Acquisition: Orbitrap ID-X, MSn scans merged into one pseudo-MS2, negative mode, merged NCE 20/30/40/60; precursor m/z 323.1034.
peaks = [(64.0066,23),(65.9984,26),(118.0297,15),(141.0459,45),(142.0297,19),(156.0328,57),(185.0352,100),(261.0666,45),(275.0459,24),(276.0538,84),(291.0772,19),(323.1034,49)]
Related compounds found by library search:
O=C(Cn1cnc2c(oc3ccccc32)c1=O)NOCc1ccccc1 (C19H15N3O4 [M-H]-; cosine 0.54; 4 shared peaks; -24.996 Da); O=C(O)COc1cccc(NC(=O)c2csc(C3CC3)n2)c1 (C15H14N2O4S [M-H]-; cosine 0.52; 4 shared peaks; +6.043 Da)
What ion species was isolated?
[M-H]-
Which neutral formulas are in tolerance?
C10H17F5N2O4 (-0.5 ppm), C18H16N2O4 (-1.0 ppm), C9H18FN6O4P (-1.4 ppm), C13H16F4N2O3 (+3.0 ppm), C8H18Cl2N10 (+4.3 ppm); 31 CHNOPSFCl formulas within 5 ppm
Which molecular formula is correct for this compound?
C18H16N2O4
Fragment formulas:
276.0538 C16H8N2O3-, 185.0352 C10H5N2O2-, 156.0328 C9H4N2O-
Elucidated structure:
COC(=O)c1ncn(-c2ccc(OC)cc2)c1-c1ccccc1O
